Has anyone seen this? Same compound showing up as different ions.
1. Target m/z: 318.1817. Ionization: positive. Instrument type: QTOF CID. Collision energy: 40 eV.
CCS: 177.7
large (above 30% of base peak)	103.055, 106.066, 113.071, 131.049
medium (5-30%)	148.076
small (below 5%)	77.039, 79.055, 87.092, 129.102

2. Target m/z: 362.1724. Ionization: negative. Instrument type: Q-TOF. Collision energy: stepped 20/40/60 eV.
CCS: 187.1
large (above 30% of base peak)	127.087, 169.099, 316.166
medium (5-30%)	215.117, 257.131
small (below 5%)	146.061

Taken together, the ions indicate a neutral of 317.1744 from 318.1817 as [M+H]+, 317.1742 from 362.1724 as [M+HCOO]-.
Empirical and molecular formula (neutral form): C17H23N3O3
Note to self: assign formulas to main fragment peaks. from the [M+H]+ precursor, 148.076 C9H10NO+; 131.049 C9H7O+; 113.071 C5H9N2O+; 106.066 C7H8N+; 103.055 C8H7+
Resolved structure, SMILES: CC(=O)NC(CC(=O)N1CCN(C(C)=O)CC1)c1ccccc1
Identified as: N-[3-(4-acetylpiperazin-1-yl)-3-oxo-1-phenylpropyl]acetamide
